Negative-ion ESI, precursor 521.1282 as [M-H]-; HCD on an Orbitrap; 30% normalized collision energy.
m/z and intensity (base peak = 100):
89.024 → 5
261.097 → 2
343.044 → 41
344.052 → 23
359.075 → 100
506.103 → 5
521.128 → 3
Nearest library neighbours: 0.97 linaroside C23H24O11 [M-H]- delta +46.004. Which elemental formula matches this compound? C24H26O13. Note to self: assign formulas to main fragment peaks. 506.103 C23H22O13-, 359.075 C18H15O8-, 344.052 C17H12O8-, 343.044 C17H11O8-, 89.024 C3H5O3-. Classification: Phenylpropanoids and polyketides > Isoflavonoids > Isoflavonoid O-glycosides. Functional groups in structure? phenol, alcohol, methoxy, glycoside, benzene ring. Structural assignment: COc1cc(OC)c(-c2coc3cc(OC4OC(CO)C(O)C(O)C4O)c(OC)c(O)c3c2=O)cc1O.
